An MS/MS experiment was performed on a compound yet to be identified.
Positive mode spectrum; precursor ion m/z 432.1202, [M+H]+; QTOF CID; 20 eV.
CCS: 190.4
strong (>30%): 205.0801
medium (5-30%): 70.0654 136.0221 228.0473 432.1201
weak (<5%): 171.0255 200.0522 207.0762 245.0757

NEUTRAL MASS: 431.1115
PRECURSOR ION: C21H20F2N3O3S+
FRAGMENTS: 228.0473 C13H10NOS+; 200.0522 C9H8F2NO2+; 70.0654 C4H8N+
DIAGNOSTIC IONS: 70.0654 = pyrrolinium (proline/pyrrolidine immonium)
FORMULA: C21H19F2N3O3S
RDBE: 13
GROUPS: amide, benzene ring, pyrrolidine, thiazole
NAME: N-{2-[2-(1,3-benzothiazol-2-yl)pyrrolidin-1-yl]-2-oxoethyl}-2-(difluoromethoxy)benzamide
SMILES: O=C(NCC(=O)N1CCCC1c1nc2ccccc2s1)c1ccccc1OC(F)F
